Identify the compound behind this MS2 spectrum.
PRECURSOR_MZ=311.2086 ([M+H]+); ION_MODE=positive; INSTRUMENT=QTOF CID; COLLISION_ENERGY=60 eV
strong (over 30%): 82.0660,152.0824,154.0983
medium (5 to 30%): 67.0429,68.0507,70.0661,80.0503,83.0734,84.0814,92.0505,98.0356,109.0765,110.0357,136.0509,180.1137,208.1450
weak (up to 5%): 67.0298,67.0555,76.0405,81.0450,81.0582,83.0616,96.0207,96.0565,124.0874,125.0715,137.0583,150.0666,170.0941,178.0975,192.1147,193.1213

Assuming [M+H]+, subtracting the adduct gives 311.2086 - 1.0073 = 310.2013 Da for the neutral.
We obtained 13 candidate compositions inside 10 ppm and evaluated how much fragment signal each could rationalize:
C13H31N2O4P -2.6 ppm, 70%
C15H26N4O3 +2.7 ppm, 100%
C13H23FN8 -5.3 ppm, 80%
C15H26F4N2 -6.1 ppm, 80%
Note: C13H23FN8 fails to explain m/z 154.0983, but C15H26N4O3 accounts for it as C7H12N3O+.
Formula C15H26N4O3 matches the most product ion signal (+2.7 ppm, 5 rings plus double bonds).
Key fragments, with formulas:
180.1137 C9H14N3O+, loss of C6H13NO2
154.0983 C7H12N3O+, loss of C8H15NO2
152.0824 C7H10N3O+, loss of C8H17NO2
109.0765 C6H9N2+, loss of C9H18N2O3
98.0356 C3H4N3O+, loss of C12H23NO2
84.0814 C5H10N+, loss of C10H17N3O3; tetrahydropyridinium (piperidine type)
83.0734 C5H9N+, loss of C10H18N3O3
82.0660 C5H8N+, loss of C10H19N3O3
80.0503 C5H6N+, loss of C10H21N3O3
The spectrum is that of ethyl N-[1-(5-tert-butyl-1,2,4-oxadiazol-3-yl)piperidin-4-yl]-N-methylcarbamate, C15H26N4O3, SMILES CCOC(=O)N(C)C1CCN(c2noc(C(C)(C)C)n2)CC1.
